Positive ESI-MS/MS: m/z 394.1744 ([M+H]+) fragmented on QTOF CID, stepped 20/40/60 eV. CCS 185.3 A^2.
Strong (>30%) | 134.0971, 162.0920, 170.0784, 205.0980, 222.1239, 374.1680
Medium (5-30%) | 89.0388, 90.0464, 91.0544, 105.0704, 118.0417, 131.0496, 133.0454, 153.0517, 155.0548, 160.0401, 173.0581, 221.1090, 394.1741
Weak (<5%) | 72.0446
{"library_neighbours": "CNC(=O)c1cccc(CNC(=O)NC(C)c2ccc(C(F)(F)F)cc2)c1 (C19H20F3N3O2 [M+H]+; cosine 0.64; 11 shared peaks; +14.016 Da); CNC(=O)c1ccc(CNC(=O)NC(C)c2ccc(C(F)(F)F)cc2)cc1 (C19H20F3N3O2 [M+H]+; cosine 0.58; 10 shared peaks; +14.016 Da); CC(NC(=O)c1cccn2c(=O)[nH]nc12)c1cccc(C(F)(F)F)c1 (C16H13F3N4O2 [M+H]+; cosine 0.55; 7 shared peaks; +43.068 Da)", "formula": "C20H22F3N3O2", "smiles": "CC(NC(=O)NCc1ccc(C(=O)N(C)C)cc1)c1ccc(C(F)(F)F)cc1"}
